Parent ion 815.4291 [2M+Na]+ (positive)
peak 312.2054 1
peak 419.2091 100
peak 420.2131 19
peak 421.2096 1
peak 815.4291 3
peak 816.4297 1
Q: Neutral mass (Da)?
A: 396.2195
Q: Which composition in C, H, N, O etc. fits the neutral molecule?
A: C19H32N4O3S
Q: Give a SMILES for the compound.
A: Cn1ncc2c1CCN(S(C)(=O)=O)C2C(=O)NCC(C)(C)C1CCCCC1
Q: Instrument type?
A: Bruker timsTOF Pro 2
Q: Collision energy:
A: 20/40/60 eV combined
Q: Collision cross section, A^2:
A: 287.6
